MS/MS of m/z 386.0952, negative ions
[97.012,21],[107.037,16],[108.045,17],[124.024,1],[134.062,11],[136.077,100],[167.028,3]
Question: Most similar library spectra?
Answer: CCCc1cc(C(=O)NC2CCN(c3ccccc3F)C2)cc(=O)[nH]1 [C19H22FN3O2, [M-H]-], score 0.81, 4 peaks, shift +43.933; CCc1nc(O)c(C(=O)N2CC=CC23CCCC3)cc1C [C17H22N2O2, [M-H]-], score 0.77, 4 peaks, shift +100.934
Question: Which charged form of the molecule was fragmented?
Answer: [M+HCOO]-
Question: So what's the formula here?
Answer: C15H20ClN3O2S
Question: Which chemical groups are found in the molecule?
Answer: lactam, urea, thiophene, aryl chloride
Question: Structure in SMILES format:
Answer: O=C1CC2(NC(=O)NCCc3ccc(Cl)s3)CCCCC2N1
Question: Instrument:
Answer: Bruker timsTOF Pro 2
Question: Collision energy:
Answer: 60 eV
Question: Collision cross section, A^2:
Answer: 190.9
